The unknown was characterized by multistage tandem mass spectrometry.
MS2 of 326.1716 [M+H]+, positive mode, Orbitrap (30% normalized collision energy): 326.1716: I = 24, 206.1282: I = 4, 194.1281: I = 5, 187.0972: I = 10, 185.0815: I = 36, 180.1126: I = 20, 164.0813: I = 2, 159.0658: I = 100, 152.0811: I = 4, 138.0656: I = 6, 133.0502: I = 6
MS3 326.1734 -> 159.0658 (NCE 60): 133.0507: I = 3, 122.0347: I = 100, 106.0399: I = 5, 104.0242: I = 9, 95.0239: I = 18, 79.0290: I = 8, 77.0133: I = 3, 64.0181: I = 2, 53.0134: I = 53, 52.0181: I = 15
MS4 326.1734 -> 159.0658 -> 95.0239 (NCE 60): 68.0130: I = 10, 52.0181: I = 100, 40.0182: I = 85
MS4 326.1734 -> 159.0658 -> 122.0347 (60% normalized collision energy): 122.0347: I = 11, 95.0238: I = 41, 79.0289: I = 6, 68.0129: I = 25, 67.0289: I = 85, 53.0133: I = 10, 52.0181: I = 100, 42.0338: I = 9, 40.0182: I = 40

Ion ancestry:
C16H20N7O+ -(C8H13N3O)-> C8H7N4+
Formula: C16H19N7O
Smiles: N1(c2nccc(C#N)n2)CCC(c2nn(C)c(=O)n2C2CC2)CC1
